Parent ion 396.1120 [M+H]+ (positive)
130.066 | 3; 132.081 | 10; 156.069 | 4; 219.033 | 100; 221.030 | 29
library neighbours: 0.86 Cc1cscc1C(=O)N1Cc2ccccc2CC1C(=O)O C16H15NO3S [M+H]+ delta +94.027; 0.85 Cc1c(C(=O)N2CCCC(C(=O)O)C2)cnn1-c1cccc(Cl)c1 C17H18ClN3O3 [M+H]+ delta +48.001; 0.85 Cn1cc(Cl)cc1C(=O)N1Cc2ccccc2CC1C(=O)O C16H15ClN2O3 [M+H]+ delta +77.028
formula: C21H18ClN3O3
fragments: 219.033 C11H8ClN2O+, 156.069 C10H8N2+, 132.081 C9H10N+
groups: carboxylic acid; amide; benzene ring; pyrazole; aryl chloride
smiles: C1c2ccccc2CN(C(=O)c2cc(C)n(-c3ccccc3Cl)n2)C1C(=O)O
instrument: Bruker timsTOF Pro 2
collision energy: 40 eV
ccs: 193.4
